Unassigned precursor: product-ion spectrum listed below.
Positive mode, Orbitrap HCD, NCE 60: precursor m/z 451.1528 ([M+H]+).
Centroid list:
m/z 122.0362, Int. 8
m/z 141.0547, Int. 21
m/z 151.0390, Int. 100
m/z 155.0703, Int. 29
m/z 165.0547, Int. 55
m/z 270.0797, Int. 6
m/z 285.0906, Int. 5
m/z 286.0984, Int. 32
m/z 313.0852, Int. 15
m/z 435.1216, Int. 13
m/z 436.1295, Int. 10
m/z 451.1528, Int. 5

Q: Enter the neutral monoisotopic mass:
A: 450.1459
Q: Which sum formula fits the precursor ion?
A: C24H24ClN4O3+
Q: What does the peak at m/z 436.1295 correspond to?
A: C23H21ClN4O3+
Q: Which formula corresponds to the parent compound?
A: C24H23ClN4O3
Q: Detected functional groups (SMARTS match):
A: amide; methoxy; aniline nitrogen; benzene ring; imidazole; aryl chloride
Q: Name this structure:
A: HhAntag
Q: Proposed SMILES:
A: COc1cc(OC)cc(C(=O)Nc2ccc(Cl)c(-c3nc4ccc(N(C)C)cc4[nH]3)c2)c1
